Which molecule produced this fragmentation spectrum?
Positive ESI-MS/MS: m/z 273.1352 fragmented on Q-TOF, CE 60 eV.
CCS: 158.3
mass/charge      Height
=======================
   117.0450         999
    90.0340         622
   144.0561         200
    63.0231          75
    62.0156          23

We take [M+H]+, so the intact neutral weighs 273.1352 - 1.0073 = 272.1279 Da.
Tolerance 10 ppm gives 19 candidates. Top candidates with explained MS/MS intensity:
C11H17FN4O3 -2.0 ppm, 37%
C14H16N4O2 +2.2 ppm, 100%
C12H21N2O3P -3.9 ppm, 48%
C9H17ClN8 +5.3 ppm, 37%
C6H21ClN8S -7.0 ppm, 52%
Unlike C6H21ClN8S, C14H16N4O2 can explain m/z 144.0561, namely as C8H6N3+.
Record: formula C14H16N4O2; mass accuracy +2.2 ppm; RDBE 9; chosen by fragment support.
Sub-formulas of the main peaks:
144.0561 C8H6N3+, loss of C6H11NO2
117.0450 C7H5N2+, loss of C7H12N2O2
90.0340 C6H4N+, loss of C8H13N3O2
Substructure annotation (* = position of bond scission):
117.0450 *c1ccc(C#N)c(C)n1
90.0340 *c1ccc(*)c(C)n1
Conclusion: 6-(4-acetylpiperazine-1-carbonyl)-2-methylpyridine-3-carbonitrile, C14H16N4O2, CC(=O)N1CCN(C(=O)c2ccc(C#N)c(C)n2)CC1.
